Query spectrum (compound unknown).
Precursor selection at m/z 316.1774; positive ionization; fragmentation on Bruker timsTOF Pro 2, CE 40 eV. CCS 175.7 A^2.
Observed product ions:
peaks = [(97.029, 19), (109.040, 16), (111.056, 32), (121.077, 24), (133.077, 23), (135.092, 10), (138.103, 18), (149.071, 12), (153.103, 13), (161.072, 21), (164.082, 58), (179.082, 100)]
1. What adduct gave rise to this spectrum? [M+H]+
2. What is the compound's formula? C16H21N5O2
3. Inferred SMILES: n1(C)ccnc1C1OCCC1C(=O)Nc1cc(CC)nc(C)n1
